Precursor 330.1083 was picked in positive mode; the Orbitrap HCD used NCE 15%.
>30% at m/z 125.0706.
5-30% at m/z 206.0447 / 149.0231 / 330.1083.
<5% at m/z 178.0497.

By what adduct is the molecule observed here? [M+H]+. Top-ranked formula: C16H15N3O5. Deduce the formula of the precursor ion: C16H16N3O5+. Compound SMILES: CC(=NNC(=O)CNC(=O)c1ccc2c(c1)OCO2)c1ccco1.
